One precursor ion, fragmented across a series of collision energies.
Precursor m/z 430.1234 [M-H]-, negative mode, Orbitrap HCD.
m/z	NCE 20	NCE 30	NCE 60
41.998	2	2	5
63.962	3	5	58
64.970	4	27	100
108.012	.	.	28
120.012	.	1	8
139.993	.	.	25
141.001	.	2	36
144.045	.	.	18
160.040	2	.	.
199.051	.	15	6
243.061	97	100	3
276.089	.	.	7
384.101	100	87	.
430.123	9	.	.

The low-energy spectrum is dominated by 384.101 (C19H18N3O4S-), the high-energy spectrum by 64.970 (HO2S-).
- Annotate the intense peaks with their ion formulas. 384.101 C19H18N3O4S-, 243.061 C10H12FN2O2S-, 64.970 HO2S-, 63.962 O2S-
- Determine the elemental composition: C21H22FN3O4S
- Annotated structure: O=C(NCCS(=O)(=O)N1CCN(c2ccccc2F)CC1)c1cc2ccccc2o1
